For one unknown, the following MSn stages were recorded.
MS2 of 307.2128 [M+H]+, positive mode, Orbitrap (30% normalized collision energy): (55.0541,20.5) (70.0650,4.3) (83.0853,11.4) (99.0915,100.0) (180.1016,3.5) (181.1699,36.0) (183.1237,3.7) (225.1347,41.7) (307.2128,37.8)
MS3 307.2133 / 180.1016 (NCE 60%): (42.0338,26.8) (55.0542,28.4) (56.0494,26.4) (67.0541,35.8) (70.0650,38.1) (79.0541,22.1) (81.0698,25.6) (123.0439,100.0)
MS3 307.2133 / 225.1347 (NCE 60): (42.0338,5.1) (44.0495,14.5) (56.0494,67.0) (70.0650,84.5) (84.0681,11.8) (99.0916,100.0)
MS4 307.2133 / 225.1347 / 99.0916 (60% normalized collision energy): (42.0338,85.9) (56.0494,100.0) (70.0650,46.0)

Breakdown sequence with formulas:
C16H27N4O2+, minus C6H10 gives C10H17N4O2+, minus C5H6N2O2 gives C5H11N2+
{"formula": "C16H26N4O2", "name": "N-(5-methyl-1,2-oxazol-3-yl)-2-{4-[(1-methylcyclobutyl)methyl]piperazin-1-yl}acetamide", "smiles": "Cc1cc(NC(=O)CN2CCN(CC3(C)CCC3)CC2)no1"}
